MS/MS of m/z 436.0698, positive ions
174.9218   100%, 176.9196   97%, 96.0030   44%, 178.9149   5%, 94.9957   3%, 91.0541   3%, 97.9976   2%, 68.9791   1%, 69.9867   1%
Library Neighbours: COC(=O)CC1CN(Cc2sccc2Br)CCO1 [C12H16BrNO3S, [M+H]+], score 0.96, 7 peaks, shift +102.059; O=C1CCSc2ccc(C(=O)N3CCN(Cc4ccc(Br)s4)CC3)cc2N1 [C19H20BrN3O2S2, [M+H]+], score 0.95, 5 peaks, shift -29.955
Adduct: [M+H]+
Formula: C19H22BrN3O2S
Fragments: 174.9218 C5H4BrS+, 96.0030 C5H4S+, 94.9957 C5H3S+, 91.0541 C7H7+
Groups: amide; tertiary amine; benzene ring; piperazine; thiophene; aryl bromide
Smiles: O=C(Cc1ccccc1)NCC(=O)N1CCN(Cc2ccc(Br)s2)CC1
Instrument: Bruker timsTOF Pro 2
Collision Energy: 60 eV
Ccs: 191.0
